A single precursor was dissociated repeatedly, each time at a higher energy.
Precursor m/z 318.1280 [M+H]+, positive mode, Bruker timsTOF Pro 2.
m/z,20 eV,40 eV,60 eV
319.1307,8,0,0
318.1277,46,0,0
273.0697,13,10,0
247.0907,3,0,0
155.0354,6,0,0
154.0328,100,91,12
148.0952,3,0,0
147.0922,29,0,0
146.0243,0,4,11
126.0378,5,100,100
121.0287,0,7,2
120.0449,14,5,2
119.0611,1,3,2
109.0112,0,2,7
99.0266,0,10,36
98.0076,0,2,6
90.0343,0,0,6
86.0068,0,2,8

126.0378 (C6H8NS+) becomes the base peak at high energy, while 154.0328 (C7H8NOS+) holds that role at low energy.
Fragments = 273.0697 C14H13N2O2S+, 154.0328 C7H8NOS+, 147.0922 C9H11N2+, 146.0243 C8H4NO2+, 126.0378 C6H8NS+, 120.0449 C7H6NO+
Formula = C16H19N3O2S
Smiles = CCNC(=O)c1ccc(NC(=O)c2ncsc2C(C)C)cc1
